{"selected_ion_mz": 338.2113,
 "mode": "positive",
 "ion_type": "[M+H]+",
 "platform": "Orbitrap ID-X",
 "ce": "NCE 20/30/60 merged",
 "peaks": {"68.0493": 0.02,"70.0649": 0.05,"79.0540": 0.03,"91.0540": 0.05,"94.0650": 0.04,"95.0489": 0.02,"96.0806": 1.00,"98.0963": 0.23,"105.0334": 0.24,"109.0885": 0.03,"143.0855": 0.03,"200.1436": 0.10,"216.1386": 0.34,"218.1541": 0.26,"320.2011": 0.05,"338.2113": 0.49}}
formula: C22H27NO2
fragments: 320.2011 C22H26NO+, 218.1541 C14H20NO+, 216.1386 C14H18NO+, 200.1436 C14H18N+, 105.0334 C7H5O+, 98.0963 C6H12N+, 96.0806 C6H10N+, 91.0540 C7H7+
np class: Alkaloids; Lysine alkaloids; Piperidine alkaloids
smiles: CN1C(CC(=O)c2ccccc2)CCCC1CC(O)c1ccccc1
name: lobeline
main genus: Lobelia
